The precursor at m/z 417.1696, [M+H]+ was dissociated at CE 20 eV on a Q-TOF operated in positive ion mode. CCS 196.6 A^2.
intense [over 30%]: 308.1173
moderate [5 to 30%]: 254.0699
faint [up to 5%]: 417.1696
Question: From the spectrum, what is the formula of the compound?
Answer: C21H25ClN4O3
Question: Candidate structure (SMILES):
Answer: Cc1ccnc(OC2CCN(c3ncc(C(=O)N4CCOCC4)cc3Cl)CC2)c1
